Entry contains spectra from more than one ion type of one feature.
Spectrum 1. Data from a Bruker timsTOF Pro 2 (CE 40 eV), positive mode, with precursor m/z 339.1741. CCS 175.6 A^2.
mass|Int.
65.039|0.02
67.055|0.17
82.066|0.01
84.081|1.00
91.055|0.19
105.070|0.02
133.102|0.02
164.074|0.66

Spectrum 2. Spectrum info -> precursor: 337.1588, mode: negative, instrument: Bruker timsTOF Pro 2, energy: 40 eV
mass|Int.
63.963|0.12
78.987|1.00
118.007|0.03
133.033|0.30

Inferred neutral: 338.1668 from 339.1741 as [M+H]+, 338.1661 from 337.1588 as [M-H]-
{"formula": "C17H26N2O3S", "fragments": "from the [M-H]- precursor, 133.033 C5H9O2S-, 78.987 CH3O2S-, 63.963 O2S-", "smiles": "CC(NC(=O)NCC1(S(C)(=O)=O)CCC1)C(C)c1ccccc1"}
